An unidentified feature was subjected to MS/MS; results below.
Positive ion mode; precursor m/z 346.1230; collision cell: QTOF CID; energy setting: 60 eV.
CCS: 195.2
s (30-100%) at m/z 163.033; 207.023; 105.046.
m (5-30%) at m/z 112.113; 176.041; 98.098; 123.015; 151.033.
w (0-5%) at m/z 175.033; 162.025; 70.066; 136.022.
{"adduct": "[M+H]+", "precursor_ion": "C17H20N3O3S+", "formula": "C17H19N3O3S", "groups": "ester; amide; pyridine; piperidine; thiazole", "smiles": "CC1CCN(C(=O)COC(=O)c2cnc(-c3ccncc3)s2)CC1"}
